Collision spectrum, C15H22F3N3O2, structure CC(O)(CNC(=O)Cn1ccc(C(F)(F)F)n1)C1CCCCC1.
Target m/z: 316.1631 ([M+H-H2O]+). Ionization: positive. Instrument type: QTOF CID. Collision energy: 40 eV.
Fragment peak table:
{"ms2": [[67.0542, 15, "C5H7+"], [77.0390, 2], [79.0542, 15, "C6H7+"], [81.0699, 100, "C6H9+"], [95.0856, 4, "C7H11+"], [123.1174, 20, "C9H15+"], [149.0329, 71, "C5H4F3N2+"], [177.0285, 4, "C6H4F3N2O+"], [194.0544, 4, "C6H7F3N3O+"], [206.0547, 6, "C7H7F3N3O+"]]}
Collision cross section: 173.3
